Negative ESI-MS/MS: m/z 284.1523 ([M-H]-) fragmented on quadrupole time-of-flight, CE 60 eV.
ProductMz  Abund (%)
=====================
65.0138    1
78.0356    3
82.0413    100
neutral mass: 285.1590
formula: C15H19N5O
precursor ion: C15H18N5O-
smiles: O=C(NCc1ccncc1)Nc1ccnn1C1CCCC1
